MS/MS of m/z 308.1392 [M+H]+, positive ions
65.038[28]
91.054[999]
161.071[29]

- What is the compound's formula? C18H17N3O2
- Label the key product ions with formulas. 91.054 C7H7+
- Predicted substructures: lactam, benzene ring, piperazine
- Inferred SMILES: O=C1CN(c2nc3ccccc3o2)CCN1Cc1ccccc1
- Which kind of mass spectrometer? Orbitrap ID-X
- Collision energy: 60% (normalized)
